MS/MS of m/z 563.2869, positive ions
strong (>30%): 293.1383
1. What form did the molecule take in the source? [2M+Na]+
2. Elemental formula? C15H18N4O
3. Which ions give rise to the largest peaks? 293.1383 C15H18N4NaO+
4. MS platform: Bruker timsTOF Pro 2
5. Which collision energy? 20 eV
6. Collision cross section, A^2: 229.7
